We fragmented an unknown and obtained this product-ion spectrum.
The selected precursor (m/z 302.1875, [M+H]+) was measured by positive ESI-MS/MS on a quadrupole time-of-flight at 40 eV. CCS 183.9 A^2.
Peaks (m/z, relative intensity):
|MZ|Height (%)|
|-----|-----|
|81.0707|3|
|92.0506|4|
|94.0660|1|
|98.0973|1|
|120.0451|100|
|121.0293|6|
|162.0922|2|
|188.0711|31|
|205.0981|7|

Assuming [M+H]+, subtracting the adduct gives 302.1875 - 1.0073 = 301.1802 Da for the neutral.
17 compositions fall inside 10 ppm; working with C17H23N3O2 (+4.0 ppm; RDBE 8).
Sub-formulas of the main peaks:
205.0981 C11H13N2O2+, loss of C6H11N
188.0711 C11H10NO2+, loss of C6H14N2
120.0451 C7H6NO+, loss of C10H18N2O
92.0506 C6H6N+, loss of C11H18N2O2
Taken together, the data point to NC1CCCCC1NC(=O)c1ccc(NC(=O)C2CC2)cc1 (C17H23N3O2).
